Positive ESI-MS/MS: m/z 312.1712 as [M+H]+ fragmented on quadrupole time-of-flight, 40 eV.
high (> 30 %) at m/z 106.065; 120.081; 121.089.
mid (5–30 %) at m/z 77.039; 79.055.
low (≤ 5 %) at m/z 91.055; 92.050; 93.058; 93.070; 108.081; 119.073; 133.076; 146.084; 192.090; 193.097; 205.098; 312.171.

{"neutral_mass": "311.1634", "precursor_ion": "C18H22N3O2+", "fragments": "121.089 C8H11N+, 120.081 C8H10N+, 108.081 C7H10N+, 106.065 C7H8N+, 77.039 C6H5+", "diagnostic_ions": "77.039 = phenyl", "formula": "C18H21N3O2", "rdbe": "10", "groups": "aniline nitrogen; carbamate; benzene ring; pyridine", "smiles": "CCc1ccc(CNc2cccc(N3CCOC3=O)c2C)cn1"}
